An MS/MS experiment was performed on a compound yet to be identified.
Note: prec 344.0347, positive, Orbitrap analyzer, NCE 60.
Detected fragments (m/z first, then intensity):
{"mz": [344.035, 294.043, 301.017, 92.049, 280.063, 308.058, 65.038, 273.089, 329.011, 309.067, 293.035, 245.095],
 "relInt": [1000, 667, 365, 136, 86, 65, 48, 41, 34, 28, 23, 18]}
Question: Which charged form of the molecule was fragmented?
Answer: [M+H]+
Question: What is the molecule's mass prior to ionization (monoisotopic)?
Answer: 343.0279
Question: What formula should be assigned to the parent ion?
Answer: C17H12Cl2N3O+
Question: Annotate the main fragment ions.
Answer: 329.011 C16H9Cl2N3O+; 308.058 C17H11ClN3O+; 294.043 C16H9ClN3O+; 280.063 C16H11ClN3+; 273.089 C17H11N3O+
Question: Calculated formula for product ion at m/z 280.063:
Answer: C16H11ClN3+
Question: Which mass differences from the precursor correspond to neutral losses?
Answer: CH3 (a methyl radical) to 329.011, ClH (hydrogen chloride) to 308.058
Question: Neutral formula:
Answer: C17H11Cl2N3O
Question: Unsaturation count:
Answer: 13
Question: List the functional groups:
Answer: benzene ring, pyridine, imidazole, aryl chloride
Question: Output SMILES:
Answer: c1cccc2nc(-c3c(Cl)c4cc(Cl)ccc4n(C)c3=O)[nH]c12
